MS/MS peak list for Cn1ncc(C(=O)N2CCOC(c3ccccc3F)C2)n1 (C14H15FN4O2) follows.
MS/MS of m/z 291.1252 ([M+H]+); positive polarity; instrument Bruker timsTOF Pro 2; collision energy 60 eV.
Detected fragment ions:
110.0354 100 C4H4N3O+
83.0246 48
109.0459 12 C7H6F+
148.0570 6 C9H7FN+
146.0533 4 C10H7F+
101.0391 4 C8H5+
115.0549 3
133.0453 3 C9H6F+
135.0487 2 C8H6FN+
CCS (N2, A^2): 162.9
